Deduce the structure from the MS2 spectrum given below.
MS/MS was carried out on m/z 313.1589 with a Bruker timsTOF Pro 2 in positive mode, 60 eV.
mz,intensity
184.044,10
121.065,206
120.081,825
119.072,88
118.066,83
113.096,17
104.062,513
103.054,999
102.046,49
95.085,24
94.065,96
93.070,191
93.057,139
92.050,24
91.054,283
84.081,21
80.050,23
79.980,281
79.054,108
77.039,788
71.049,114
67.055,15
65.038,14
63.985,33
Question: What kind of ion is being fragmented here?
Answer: [M+H]+
Question: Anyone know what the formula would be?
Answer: C15H24N2O3S
Question: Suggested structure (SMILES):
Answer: CCC(NC(C)c1ccc(S(N)(=O)=O)cc1)C1CCCO1
